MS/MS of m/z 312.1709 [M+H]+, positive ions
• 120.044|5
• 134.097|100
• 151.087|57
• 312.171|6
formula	C18H21N3O2
fragments	151.087 C8H11N2O+; 134.097 C9H12N+; 120.044 C7H6NO+
rdbe	10
name	4-{2-[(2,3-dimethylphenyl)amino]acetamido}-N-methylbenzamide
smiles	CNC(=O)c1ccc(NC(=O)CNc2cccc(C)c2C)cc1
instrument	Bruker timsTOF Pro 2
collision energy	20 eV
ccs	184.2
